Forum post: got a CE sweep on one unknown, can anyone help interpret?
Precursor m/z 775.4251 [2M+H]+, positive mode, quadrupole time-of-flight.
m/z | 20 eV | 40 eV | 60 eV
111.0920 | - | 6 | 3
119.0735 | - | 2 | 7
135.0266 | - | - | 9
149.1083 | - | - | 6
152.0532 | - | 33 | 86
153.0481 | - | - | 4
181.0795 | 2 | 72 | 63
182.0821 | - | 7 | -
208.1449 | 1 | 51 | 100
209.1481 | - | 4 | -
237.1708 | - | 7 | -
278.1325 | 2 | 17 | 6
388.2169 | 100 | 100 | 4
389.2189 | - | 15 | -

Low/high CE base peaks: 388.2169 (C20H30N5OS+) / 208.1449 (C11H18N3O+).
Question: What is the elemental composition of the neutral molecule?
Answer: C20H29N5OS
Question: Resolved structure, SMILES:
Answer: Cc1nn(C)c(C)c1C1C(CNCc2cnc(C3CCC3)s2)CC(=O)N1C
